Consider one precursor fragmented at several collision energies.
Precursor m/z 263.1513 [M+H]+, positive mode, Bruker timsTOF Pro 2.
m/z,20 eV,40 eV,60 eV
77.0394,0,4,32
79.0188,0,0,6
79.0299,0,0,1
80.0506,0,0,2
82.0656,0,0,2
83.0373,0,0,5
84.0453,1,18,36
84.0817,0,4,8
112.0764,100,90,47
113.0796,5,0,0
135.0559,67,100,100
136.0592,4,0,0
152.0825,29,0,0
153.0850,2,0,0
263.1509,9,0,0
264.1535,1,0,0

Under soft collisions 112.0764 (C6H10NO+) leads; under hard collisions 135.0559 (C7H7N2O+) leads.
FRAGMENTS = 152.0825 C7H10N3O+, 135.0559 C7H7N2O+, 112.0764 C6H10NO+, 84.0453 C4H6NO+
FORMULA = C13H18N4O2
SMILES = CCN1CC(NC(=O)c2cc3n(n2)CCC3)CC1=O
